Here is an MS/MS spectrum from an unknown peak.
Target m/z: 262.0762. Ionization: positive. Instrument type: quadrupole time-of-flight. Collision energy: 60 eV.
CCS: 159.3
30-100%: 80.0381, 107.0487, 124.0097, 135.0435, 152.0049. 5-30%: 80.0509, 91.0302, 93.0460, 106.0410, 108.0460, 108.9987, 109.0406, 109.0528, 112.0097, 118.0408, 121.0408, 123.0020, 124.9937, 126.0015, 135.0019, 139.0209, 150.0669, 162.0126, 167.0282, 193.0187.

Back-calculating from [M+H]+, 262.0762 - 1.0073 yields a neutral mass of 261.0689 Da.
Candidates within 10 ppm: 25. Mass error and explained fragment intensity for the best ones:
C11H11N5OS +1.9 ppm, 95%
C8H12FN5O2S -2.5 ppm, 96%
C9H16N3O2PS -4.4 ppm, 96%
Result: C11H11N5OS (+1.9 ppm, RDBE 9). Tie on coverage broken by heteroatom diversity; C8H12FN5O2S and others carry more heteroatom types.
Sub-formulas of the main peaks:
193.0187 C7H5N4OS+, loss of C4H7N
162.0126 C7H4N3S+, loss of C4H8N2O
112.0097 C4H4N2S+, loss of C7H8N3O
108.0460 C6H6NO+, loss of C5H6N4S
80.0509 C5H6N+, loss of C6H6N4OS
For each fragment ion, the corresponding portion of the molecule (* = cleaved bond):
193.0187 *Oc1ccc(-n2cnnc2S*)cn1
108.0460 *c1ccc(OC)nc1
80.0509 *c1ccc(*)nc1
Verdict: COc1ccc(-n2cnnc2SCCC#N)cn1 (formula C11H11N5OS).
